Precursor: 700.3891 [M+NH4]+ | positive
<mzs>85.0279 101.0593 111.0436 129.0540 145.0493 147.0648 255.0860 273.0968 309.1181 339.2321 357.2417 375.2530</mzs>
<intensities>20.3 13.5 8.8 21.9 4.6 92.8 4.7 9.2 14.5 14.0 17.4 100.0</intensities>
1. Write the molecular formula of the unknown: C35H54O13
2. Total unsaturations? 9
3. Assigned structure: CC1OC(OC2CCC3(C)C(CCC4C3CCC3(C)C(C5=CC(=O)OC5)CCC43O)C2)C(OC2OC(CO)C(O)C(O)C2O)C(O)C1O
4. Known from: Digitalis lanata
5. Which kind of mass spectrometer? Orbitrap ID-X
6. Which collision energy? NCE 15
